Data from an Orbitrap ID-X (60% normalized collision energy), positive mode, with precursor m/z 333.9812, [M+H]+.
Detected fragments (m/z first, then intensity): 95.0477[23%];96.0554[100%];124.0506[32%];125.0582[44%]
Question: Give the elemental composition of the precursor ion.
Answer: C11H10Cl2N3O3S+
Question: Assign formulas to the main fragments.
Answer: 125.0582 C5H7N3O+, 124.0506 C5H6N3O+, 96.0554 C4H6N3+, 95.0477 C4H5N3+
Question: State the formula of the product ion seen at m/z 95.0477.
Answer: C4H5N3+
Question: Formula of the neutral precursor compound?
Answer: C11H9Cl2N3O3S
Question: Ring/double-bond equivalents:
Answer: 8
Question: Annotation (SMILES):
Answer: COc1nccnc1NS(=O)(=O)c1cccc(Cl)c1Cl
